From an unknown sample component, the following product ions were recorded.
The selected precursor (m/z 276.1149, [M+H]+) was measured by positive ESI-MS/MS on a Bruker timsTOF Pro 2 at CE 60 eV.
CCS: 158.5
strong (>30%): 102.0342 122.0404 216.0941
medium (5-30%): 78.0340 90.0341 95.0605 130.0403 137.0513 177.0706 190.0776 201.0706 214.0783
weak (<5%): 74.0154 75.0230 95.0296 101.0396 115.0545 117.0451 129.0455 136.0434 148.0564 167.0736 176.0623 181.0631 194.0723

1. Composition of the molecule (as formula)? C14H14FN3O2
2. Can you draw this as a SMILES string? COC(=O)C1CCn2c(nnc2-c2ccccc2F)C1
